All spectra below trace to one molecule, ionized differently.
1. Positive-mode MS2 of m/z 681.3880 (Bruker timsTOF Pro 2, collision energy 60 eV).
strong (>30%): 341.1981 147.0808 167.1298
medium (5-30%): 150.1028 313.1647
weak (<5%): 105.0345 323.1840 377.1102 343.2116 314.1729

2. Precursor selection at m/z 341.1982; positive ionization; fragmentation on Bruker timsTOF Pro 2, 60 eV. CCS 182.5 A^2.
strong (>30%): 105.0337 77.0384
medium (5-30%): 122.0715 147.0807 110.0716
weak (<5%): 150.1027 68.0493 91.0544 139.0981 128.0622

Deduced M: 340.1904 from 681.3880 as [2M+H]+, 340.1909 from 341.1982 as [M+H]+.
Question: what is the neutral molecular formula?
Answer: C19H24N4O2
Question: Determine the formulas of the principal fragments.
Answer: from the [M+H]+ precursor, 147.0807 C10H11O+, 122.0715 C6H8N3+, 110.0716 C5H8N3+, 105.0337 C7H5O+, 77.0384 C6H5+
Question: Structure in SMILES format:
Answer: Cn1c(CNC(=O)C2(c3ccccc3)CCCO2)nnc1C1CCC1
Question: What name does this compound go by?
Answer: N-[(5-cyclobutyl-4-methyl-4H-1,2,4-triazol-3-yl)methyl]-2-phenyloxolane-2-carboxamide
